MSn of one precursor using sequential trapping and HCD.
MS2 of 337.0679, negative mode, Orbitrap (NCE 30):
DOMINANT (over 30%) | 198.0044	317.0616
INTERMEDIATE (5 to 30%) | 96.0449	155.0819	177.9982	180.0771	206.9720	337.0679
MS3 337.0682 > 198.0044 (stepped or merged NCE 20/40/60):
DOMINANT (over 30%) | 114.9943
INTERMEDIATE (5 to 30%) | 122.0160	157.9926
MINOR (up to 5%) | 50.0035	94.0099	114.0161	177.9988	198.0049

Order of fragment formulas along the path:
C12H13ClF3N4O2- -(C7H9NO2)-> C5H4ClF3N3-
- Name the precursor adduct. [M-H]-
- Suggest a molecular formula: C12H14ClF3N4O2
- SMILES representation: C1CC(=O)NC(CC(=O)Nc2nn(CC(F)(F)F)cc2Cl)C1
